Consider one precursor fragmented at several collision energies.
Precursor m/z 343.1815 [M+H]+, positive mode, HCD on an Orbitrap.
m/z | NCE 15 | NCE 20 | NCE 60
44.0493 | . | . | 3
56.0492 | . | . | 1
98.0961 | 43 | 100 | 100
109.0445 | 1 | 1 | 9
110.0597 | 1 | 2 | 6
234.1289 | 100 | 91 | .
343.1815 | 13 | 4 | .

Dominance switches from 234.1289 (C14H17FNO+) to 98.0961 (C6H12N+) across the collision energy range.
fragments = 234.1289 C14H17FNO+; 98.0961 C6H12N+
formula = C20H23FN2O2
smiles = C(=O)(Cc1ccc(F)cc1)N1CCC(COc2ncccc2C)CC1
